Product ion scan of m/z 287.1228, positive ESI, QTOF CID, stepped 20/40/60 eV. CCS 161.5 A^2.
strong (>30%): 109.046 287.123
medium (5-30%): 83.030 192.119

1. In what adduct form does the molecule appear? [M+H]+
2. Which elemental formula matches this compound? C13H19FN2O2S
3. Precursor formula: C13H20FN2O2S+
4. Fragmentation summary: 192.119 C12H15FN+; 109.046 C7H6F+
5. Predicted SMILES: C1(NS(C)(=O)=O)CCN(Cc2ccc(F)cc2)CC1
6. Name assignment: N-{1-[(4-fluorophenyl)methyl]piperidin-4-yl}methanesulfonamide
